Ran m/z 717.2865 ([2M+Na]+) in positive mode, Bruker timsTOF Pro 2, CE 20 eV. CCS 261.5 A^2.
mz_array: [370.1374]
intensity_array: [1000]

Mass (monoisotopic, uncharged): 347.1481. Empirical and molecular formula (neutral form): C17H21N3O5. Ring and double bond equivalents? 9.
